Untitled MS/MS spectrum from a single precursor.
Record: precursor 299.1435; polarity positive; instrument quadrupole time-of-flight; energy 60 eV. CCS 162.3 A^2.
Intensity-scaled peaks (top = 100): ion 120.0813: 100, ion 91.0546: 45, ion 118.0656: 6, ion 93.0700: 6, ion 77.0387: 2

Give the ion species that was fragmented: [M+H]+
What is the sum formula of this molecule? C14H22N2O3S
Identified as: N,N-diethyl-2-[N-(2-methylphenyl)methanesulfonamido]acetamide
Identify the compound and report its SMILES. C(C)N(CC)C(=O)CN(c1ccccc1C)S(C)(=O)=O
